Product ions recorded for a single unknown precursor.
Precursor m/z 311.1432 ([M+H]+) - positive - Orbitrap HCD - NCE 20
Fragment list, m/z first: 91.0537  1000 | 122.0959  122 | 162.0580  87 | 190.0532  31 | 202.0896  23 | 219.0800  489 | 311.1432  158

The [M+H]+ assignment implies a neutral mass of 311.1432 - 1.0073 = 310.1359 Da.
5 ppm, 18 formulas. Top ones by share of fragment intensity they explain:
C15H20ClFN4 -0.4 ppm, 100%
C13H16F2N6O +1.8 ppm, 100%
C10H17F3N6O2 -1.9 ppm, 100%
C15H22N2O3S +2.6 ppm, 100%
C11H21F2N4O2P -3.5 ppm, 93%
Both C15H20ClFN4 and C15H22N2O3S rationalize the MS/MS pattern to the same extent, and the correct formula is C15H22N2O3S (+2.6 ppm, RDBE 6).
How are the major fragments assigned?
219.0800 C8H15N2O3S+, loss of toluene (C7H8)
190.0532 C7H12NO3S+, loss of C8H11N
162.0580 C6H12NO2S+, loss of C9H11NO
122.0959 C8H12N+, loss of C7H11NO3S
91.0537 C7H7+, loss of C8H16N2O3S; benzyl/tropylium
Everything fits N-benzyl-N-methyl-1-(methylsulfonyl)-4-piperidinecarboxamide, C15H22N2O3S, SMILES CN(Cc1ccccc1)C(=O)C1CCN(S(C)(=O)=O)CC1.
